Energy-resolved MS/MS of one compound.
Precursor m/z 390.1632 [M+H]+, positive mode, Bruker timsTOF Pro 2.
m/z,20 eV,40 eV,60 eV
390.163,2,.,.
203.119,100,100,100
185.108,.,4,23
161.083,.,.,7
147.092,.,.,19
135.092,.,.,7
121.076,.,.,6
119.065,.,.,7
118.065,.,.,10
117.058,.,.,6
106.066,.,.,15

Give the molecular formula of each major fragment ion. 185.108 C9H14FN2O+, 106.066 C7H8N+. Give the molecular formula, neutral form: C20H21F2N3O3. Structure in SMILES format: CC(Nc1cccc(N2CCCC2=O)c1)C(=O)Nc1ccccc1OC(F)F.
